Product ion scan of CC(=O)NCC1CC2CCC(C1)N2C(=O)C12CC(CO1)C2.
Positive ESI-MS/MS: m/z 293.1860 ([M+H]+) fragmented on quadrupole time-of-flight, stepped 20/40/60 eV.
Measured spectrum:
**high (> 30 %)** 124.1126 [C8H14N+]; 293.1864 [C16H25N2O3+]
**mid (5–30 %)** 79.0543 [C6H7+]; 83.0493 [C5H7O+]; 107.0858 [C8H11+]; 111.0443 [C6H7O2+]; 183.1497 [C10H19N2O+]
**low (≤ 5 %)** 265.1925 [C15H25N2O2+]
